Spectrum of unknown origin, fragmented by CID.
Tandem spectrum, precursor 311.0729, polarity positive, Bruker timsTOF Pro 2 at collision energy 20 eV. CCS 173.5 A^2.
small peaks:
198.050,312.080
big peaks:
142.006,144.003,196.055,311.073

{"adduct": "[M+H]+", "formula": "C13H15ClN4OS", "groups": "amide; piperazine; thiazole; aryl chloride", "name": "1-(4-chloro-1-methyl-1H-pyrrole-2-carbonyl)-4-(1,3-thiazol-2-yl)piperazine", "smiles": "Cn1cc(Cl)cc1C(=O)N1CCN(c2nccs2)CC1"}
